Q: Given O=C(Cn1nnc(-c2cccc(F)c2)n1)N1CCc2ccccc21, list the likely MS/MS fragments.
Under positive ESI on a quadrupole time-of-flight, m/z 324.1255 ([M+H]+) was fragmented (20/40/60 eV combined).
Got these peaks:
>30%: [132.082, 160.077]
5-30%: [91.055, 105.071, 115.055, 117.058, 130.066, 324.126]
<5%: [77.039, 79.054, 103.055, 128.050, 131.073, 146.061]
CCS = 180.6
